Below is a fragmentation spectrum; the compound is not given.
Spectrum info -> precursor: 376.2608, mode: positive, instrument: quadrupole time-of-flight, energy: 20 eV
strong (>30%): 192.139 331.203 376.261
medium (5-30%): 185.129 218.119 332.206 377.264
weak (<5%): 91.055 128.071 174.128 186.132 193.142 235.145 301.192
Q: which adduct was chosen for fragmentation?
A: [M+H]+
Q: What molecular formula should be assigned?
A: C21H33N3O3
Q: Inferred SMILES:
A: CN(C)C1(CNC(=O)N2CCC(COCc3ccccc3)C2)CCOCC1
